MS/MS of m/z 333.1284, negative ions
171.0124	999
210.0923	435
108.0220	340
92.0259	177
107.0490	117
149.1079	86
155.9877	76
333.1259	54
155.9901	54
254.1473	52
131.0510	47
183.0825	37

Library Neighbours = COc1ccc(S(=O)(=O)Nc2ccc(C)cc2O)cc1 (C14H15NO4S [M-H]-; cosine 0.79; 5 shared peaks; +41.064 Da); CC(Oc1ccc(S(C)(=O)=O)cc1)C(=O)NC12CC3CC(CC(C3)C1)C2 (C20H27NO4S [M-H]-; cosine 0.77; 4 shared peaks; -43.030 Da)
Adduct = [M-H]-
Formula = C17H22N2O3S
Groups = methoxy, tertiary amine, aniline nitrogen, sulfonamide, benzene ring
Smiles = COc1ccc(S(=O)(=O)Nc2cc(CN(C)C)ccc2C)cc1
Instrument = Bruker timsTOF Pro 2
Collision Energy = 40 eV
Ccs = 181.6
